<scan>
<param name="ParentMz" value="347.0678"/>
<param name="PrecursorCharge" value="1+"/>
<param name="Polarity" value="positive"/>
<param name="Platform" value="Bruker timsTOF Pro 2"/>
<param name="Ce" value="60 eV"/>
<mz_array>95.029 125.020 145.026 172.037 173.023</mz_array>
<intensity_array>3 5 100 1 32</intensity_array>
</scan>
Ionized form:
[M+H]+
Write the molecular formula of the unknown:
C14H13F3N2O3S
Molecular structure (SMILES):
CS(=O)(=O)C1(c2noc(-c3ccc(F)c(C(F)F)c3)n2)CCC1
